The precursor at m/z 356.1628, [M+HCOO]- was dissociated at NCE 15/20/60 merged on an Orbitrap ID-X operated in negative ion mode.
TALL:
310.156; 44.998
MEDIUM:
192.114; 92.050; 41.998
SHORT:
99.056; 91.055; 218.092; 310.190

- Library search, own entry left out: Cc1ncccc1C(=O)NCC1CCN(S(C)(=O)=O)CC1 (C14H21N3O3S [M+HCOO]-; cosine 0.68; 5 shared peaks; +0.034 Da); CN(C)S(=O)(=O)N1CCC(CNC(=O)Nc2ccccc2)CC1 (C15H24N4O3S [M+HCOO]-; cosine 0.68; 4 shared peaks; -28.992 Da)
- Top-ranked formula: C18H21N3O2
- Assign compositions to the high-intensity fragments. 310.156 C18H20N3O2-, 192.114 C10H14N3O-, 92.050 C6H6N-
- Translate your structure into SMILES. Cc1ccc(C(=O)NCCCNC(=O)Cc2ccccc2)cn1
